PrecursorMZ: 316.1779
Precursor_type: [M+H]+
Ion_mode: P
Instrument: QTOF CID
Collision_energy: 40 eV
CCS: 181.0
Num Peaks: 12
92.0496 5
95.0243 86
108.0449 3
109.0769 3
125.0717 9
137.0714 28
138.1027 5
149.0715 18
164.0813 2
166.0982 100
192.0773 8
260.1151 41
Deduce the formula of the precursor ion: C16H22N5O2+. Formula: C16H21N5O2. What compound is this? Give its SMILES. Cn1cnc2c(c1=O)CCN(C(=O)c1cnn(C(C)(C)C)c1)C2.
